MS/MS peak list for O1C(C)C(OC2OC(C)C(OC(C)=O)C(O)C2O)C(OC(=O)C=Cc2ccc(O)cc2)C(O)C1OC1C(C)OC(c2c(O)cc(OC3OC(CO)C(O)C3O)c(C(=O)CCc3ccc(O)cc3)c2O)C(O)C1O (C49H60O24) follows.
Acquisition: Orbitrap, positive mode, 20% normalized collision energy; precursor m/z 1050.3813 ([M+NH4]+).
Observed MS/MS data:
- abundant (30-100%): 147.0439 [C9H7O2+] 189.0758 [C8H13O5+] 293.1024
- less abundant (5-30%): 83.0488 [C5H7O+] 111.0441 [C6H7O2+] 129.0543 [C6H9O3+] 171.0653 [C8H11O4+] 275.0914 335.1129 367.1169 567.1860
- low abundance (0-5%): 403.1417
